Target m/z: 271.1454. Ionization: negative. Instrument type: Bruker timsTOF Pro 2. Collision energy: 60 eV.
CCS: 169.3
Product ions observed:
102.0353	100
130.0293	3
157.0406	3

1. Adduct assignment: [M-H]-
2. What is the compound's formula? C16H20N2O2
3. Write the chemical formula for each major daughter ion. 102.0353 C7H4N-
4. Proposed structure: C1CCCCCC1(O)CNC(=O)c1cccc(C#N)c1
